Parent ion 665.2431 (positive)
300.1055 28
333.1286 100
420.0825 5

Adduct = [2M+H]+
Neutral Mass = 332.1195
Formula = C17H20N2O3S
Fragments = 300.1055 C17H18NO2S+
Rdbe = 9
Groups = methoxy, primary amine, sulfonamide, benzene ring
Smiles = COc1ccc(C)cc1S(=O)(=O)NC1Cc2ccccc2C1N
Name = N-[(1R,2R)-1-amino-2,3-dihydro-1H-inden-2-yl]-2-methoxy-5-methylbenzene-1-sulfonamide
Instrument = Bruker timsTOF Pro 2
Collision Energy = 20 eV
Ccs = 250.8
